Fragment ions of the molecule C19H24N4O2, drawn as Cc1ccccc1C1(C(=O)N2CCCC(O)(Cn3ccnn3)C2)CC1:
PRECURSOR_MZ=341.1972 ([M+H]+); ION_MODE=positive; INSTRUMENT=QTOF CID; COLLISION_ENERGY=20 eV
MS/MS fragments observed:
131.0862 100
341.1979 39
159.0809 30
165.1140 18
96.0813 7
242.1545 6
254.1549 3
91.0549 2
272.1646 2
313.1919 2
